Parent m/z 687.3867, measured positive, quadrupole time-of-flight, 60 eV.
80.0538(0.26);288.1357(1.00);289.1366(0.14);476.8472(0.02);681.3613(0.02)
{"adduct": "[2M+H]+", "neutral_mass": "343.1896", "formula": "C19H25N3O3", "precursor_ion": "C38H51N6O6+", "fragments": "288.1357 C15H18N3O3+", "name": "2-[N-benzyl-1-(1-tert-butyl-3-methyl-1H-pyrazol-4-yl)formamido]propanoic acid", "smiles": "n1(C(C)(C)C)cc(C(=O)N(Cc2ccccc2)C(C)C(=O)O)c(C)n1"}
